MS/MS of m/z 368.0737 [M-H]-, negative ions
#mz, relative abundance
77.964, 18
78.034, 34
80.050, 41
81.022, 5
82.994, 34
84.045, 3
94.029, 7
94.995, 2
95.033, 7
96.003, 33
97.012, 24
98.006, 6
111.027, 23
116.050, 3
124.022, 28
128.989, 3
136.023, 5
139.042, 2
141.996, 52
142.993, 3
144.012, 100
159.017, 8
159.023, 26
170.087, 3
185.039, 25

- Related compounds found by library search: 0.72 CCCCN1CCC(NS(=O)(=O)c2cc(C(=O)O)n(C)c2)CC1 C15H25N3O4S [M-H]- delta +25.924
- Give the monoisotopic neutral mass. 369.0817
- Provide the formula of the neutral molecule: C15H19N3O4S2
- Peak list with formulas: 144.012 C5H6NO2S-; 141.996 C5H4NO2S-; 80.050 C5H6N-
- Any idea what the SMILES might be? Cn1cc(S(=O)(=O)N2CCN(Cc3cccs3)CC2)cc1C(=O)O
- MS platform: Bruker timsTOF Pro 2
- Which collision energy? 60 eV
- Collision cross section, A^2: 207.6
